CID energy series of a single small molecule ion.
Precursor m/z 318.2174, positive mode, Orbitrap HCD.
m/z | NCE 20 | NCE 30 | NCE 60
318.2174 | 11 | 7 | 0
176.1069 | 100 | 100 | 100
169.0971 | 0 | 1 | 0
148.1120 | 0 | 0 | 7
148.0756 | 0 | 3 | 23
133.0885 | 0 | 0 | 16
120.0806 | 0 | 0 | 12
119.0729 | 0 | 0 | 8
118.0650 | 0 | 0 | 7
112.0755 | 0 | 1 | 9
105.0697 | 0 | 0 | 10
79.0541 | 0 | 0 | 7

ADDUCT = [M+H]+
FORMULA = C18H27N3O2
NAME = N,N-diethyl-4-{octahydropyrazino[2,1-c][1,4]oxazine-8-carbonyl}aniline
SMILES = CCN(CC)c1ccc(C(=O)N2CCN3CCOCC3C2)cc1
